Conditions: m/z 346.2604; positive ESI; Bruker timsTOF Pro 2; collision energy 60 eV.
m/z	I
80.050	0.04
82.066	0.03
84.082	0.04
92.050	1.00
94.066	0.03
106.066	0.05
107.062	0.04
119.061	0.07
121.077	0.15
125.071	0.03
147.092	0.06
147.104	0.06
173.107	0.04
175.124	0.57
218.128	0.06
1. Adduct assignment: [M+H]+
2. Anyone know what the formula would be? C19H31N5O
3. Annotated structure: CN(C)CC1CCN(C(=O)NC2CCN(Cc3ccncc3)CC2)C1
4. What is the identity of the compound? 3-[(dimethylamino)methyl]-N-{1-[(pyridin-4-yl)methyl]piperidin-4-yl}pyrrolidine-1-carboxamide
